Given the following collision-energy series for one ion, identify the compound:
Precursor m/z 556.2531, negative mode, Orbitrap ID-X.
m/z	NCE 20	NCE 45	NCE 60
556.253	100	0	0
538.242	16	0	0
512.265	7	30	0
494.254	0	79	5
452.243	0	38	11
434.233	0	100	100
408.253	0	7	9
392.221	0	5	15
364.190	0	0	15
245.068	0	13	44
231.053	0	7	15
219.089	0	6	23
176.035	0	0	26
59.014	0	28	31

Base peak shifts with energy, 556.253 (C30H38NO9-) first, then 434.233 (C27H32NO4-) at the top of the ramp.
Question: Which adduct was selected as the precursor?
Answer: [M-H]-
Question: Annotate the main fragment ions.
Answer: 538.242 C30H36NO8-; 512.265 C29H38NO7-; 494.254 C29H36NO6-; 452.243 C27H34NO5-; 434.233 C27H32NO4-; 392.221 C25H30NO3-; 364.190 C23H26NO3-; 176.035 C9H6NO3-
Question: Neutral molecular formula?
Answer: C30H39NO9
Question: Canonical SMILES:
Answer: CC(=O)OC1CCC2(C)C(CCC(C)C23Cc2c(O)cc4c(c2O3)CN(C(CCC(=O)O)C(=O)O)C4=O)C1(C)C
